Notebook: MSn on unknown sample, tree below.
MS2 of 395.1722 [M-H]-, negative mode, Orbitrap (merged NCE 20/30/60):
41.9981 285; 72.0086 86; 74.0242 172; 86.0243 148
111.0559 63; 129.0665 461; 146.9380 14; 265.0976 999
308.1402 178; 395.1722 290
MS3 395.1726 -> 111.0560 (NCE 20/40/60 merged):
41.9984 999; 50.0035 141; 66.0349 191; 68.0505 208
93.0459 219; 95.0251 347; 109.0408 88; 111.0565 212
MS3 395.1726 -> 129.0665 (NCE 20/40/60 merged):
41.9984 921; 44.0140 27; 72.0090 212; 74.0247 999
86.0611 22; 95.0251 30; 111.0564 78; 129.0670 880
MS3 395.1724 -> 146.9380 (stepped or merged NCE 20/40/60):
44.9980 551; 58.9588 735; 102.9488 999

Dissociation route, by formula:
C21H23N4O4- -(C16H16N2O3)-> C5H7N2O-
C21H23N4O4- -(C16H14N2O2)-> C5H9N2O2-
What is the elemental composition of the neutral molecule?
C21H24N4O4
Molecular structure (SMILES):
Cc1ccc(C(=O)Nc2cccc(CNC(=O)N3CCOC(C(N)=O)C3)c2)cc1
